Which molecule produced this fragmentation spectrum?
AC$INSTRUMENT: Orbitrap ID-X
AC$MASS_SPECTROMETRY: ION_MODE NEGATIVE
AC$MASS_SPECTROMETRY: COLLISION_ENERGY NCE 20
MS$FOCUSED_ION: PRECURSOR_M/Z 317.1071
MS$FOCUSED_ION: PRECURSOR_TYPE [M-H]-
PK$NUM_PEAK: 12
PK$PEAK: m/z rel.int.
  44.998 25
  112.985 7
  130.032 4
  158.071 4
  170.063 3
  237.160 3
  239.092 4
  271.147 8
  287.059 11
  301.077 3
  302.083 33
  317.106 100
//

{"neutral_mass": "318.1150", "precursor_ion": "C15H17N4O2S-", "fragments": "302.083 C14H14N4O2S-; 287.059 C13H11N4O2S-; 239.092 C13H11N4O-", "formula": "C15H18N4O2S", "smiles": "COc1ccc(NC(C)=O)cc1Nc1nc(SC)ncc1C", "name": "N-(4-methoxy-3-{[5-methyl-2-(methylsulfanyl)pyrimidin-4-yl]amino}phenyl)acetamide"}
